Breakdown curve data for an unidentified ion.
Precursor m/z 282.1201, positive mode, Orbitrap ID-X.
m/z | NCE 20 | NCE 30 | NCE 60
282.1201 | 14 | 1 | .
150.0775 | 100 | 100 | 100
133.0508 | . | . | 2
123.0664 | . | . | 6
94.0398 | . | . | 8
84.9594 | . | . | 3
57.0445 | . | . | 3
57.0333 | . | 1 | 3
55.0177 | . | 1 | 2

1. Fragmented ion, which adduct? [M+H]+
2. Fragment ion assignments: 150.0775 C6H8N5+
3. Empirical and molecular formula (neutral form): C11H15N5O4
4. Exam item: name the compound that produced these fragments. N6-Methyladenosine
5. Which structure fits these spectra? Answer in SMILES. n1cnc(NC)c2ncn(C3OC(CO)C(O)C3O)c12
